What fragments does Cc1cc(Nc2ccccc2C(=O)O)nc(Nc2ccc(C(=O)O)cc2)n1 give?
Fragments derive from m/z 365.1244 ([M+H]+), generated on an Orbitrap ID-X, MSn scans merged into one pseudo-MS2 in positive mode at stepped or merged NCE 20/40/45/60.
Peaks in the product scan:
mz            abundance [%] annotation
65.0385       56
89.0385       5             C7H5+
90.0337       9             C6H4N+
116.0494      12
121.0284      6             C7H5O2+
144.0443      10
145.0396      16
146.0236      7
149.0345      5
162.0548      18
162.0665      5
163.0501      19
185.0710      38
186.0549      95
264.0765      9
288.0767      8             C17H10N3O2+
306.0872      55
329.1032      26            C19H13N4O2+
347.1135      54            C19H15N4O3+
365.1240      100           C19H17N4O4+
